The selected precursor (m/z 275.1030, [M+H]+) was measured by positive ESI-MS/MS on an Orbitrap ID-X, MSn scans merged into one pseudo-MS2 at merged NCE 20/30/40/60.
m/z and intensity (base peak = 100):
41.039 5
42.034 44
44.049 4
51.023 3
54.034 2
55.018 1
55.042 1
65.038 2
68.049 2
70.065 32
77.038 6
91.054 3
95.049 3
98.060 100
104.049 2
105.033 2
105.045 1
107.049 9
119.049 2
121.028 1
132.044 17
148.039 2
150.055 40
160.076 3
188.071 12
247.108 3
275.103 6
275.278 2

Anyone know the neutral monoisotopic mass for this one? 274.0954. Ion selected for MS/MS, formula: C14H15N2O4+. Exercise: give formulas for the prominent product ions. 188.071 C11H10NO2+; 150.055 C8H8NO2+; 132.044 C8H6NO+; 107.049 C7H7O+; 98.060 C5H8NO+; 77.038 C6H5+; 70.065 C4H8N+; 42.034 C2H4N+. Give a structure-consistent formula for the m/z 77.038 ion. C6H5+. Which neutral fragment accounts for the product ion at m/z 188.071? C3H5NO2. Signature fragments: 107.049 = hydroxybenzyl; 77.038 = phenyl. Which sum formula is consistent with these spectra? C14H14N2O4. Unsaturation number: 9. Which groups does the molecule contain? lactam; imide; phenol; benzene ring. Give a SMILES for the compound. CN1C(=O)CCC(N2Cc3ccc(O)cc3C2=O)C1=O.
